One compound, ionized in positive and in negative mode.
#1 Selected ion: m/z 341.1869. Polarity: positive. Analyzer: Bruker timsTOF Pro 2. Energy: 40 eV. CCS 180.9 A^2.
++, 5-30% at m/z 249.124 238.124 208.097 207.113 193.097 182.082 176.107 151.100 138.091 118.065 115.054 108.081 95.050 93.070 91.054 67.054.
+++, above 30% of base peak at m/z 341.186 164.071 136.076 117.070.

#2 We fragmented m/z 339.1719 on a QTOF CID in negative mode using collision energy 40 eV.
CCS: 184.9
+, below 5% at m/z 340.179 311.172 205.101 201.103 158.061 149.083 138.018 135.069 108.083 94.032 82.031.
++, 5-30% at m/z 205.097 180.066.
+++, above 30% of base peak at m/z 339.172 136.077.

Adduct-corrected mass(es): 340.1796 from 341.1869 as [M+H]+, 340.1792 from 339.1719 as [M-H]-.
Question: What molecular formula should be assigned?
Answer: C20H24N2O3
Question: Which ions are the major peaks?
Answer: from the [M+H]+ precursor, 164.071 C9H10NO2+, 136.076 C8H10NO+, 117.070 C9H9+, 93.070 C7H9+, 91.054 C7H7+
Question: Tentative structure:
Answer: CC(C)c1cc(C(=O)N2CCOC(Cc3ccccc3)C2)cc(O)n1
Question: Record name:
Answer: 4-(2-benzylmorpholine-4-carbonyl)-6-(propan-2-yl)pyridin-2-ol
